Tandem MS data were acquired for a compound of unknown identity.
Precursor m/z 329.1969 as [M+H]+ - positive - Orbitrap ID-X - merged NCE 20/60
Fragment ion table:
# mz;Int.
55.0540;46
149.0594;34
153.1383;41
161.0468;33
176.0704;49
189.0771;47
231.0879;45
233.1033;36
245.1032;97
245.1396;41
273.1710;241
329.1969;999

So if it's [M+H]+, the molecule itself is 329.1969 - 1.0073 = 328.1896 Da.
Note: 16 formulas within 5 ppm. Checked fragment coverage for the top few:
C18H24N4O2 -0.9 ppm, 100%
C9H26FN8O2P -1.3 ppm, 91%
C13H25ClN8 +1.7 ppm, 59%
C10H26ClFN8O -1.8 ppm, 71%
Formula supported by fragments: C18H24N4O2, -0.9 ppm, RDBE 9.
My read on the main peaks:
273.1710 C15H21N4O+, loss of C3H4O
245.1396 C13H17N4O+, loss of C5H8O
245.1032 C12H13N4O2+, loss of C6H12
233.1033 C11H13N4O2+, loss of C7H12
231.0879 C11H11N4O2+, loss of C7H14
189.0771 C9H9N4O+, loss of C9H16O
55.0540 C4H7+, loss of C14H18N4O2
Product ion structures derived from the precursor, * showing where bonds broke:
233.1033 *N(*)c1nnc(-c2ccc3c(c2)OCCO3)n1C
231.0879 *N(*)c1nnc(-c2ccc3c(c2)OCCO3)n1C
Confirmed: CC1CCN(c2nnc(-c3ccc4c(c3)OCCO4)n2C)CC1C (C18H24N4O2).
